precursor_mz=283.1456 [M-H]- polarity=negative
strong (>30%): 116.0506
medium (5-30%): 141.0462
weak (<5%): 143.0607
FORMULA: C17H20N2O2
SMILES: C12CCC(C1)C(NC(=O)c1c[nH]c3ccccc13)C2CO
INSTRUMENT: Bruker timsTOF Pro 2
COLLISION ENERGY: 60 eV
CCS: 172.0
